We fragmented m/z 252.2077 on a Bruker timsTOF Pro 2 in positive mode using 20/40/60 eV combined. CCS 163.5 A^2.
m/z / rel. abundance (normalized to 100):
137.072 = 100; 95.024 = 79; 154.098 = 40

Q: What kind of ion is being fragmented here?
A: [M+H]+
Q: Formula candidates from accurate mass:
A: C11H26FN3O2 (-1.9 ppm), C14H25N3O (+2.6 ppm), C7H22FN9 (+8.8 ppm)
Q: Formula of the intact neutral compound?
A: C14H25N3O
Q: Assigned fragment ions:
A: 154.098 C7H12N3O+, 137.072 C7H9N2O+, 95.024 C4H3N2O+
Q: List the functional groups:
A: amide; pyrazole
Q: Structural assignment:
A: CC(C)n1ccc(C(=O)NC(C)(C)C(C)(C)C)n1
